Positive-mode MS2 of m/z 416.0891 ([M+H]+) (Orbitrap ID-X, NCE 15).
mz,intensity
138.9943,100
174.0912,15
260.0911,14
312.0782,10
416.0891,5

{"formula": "C21H18ClNO6", "precursor_ion": "C21H19ClNO6+", "class": "Benzoylindoles", "groups": "carboxylic acid; ester; methoxy; benzene ring; indole; aryl chloride", "smiles": "COc1ccc2c(c1)c(CC(=O)OCC(=O)O)c(C)n2C(=O)c1ccc(Cl)cc1", "name": "acemetacin"}
